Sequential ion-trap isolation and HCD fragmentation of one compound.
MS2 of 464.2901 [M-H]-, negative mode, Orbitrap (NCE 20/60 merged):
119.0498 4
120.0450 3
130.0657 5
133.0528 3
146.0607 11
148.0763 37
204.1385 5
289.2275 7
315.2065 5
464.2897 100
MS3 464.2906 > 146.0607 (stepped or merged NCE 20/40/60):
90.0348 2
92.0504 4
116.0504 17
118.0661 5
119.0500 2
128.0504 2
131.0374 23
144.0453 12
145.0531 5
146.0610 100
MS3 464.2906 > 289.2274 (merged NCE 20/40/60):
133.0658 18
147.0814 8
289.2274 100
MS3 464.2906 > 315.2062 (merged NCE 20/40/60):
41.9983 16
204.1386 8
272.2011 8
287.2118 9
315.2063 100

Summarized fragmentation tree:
C28H38N3O3- -(C19H30N2O2)-> C9H8NO-
C28H38N3O3- -(C10H9NO2)-> C18H29N2O-
C28H38N3O3- -(C9H11NO)-> C19H27N2O2-
1. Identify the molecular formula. C28H39N3O3
2. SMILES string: CC(C)C(CN1CCC(C)(c2cccc(O)c2)C(C)C1)NC(=O)C1Cc2ccc(O)cc2CN1
3. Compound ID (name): JDTic
